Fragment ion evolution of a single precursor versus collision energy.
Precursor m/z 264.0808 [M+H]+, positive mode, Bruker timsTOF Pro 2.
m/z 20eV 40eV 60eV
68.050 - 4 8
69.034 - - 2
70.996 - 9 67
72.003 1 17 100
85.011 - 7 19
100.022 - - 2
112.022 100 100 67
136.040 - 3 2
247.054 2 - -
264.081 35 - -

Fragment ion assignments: 112.022 C5H6NS+. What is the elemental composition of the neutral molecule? C12H13N3O2S. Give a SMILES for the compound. Cc1csc(CNC(=O)c2cc(C3CC3)on2)n1. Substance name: 5-cyclopropyl-N-[(4-methyl-1,3-thiazol-2-yl)methyl]-1,2-oxazole-3-carboxamide.
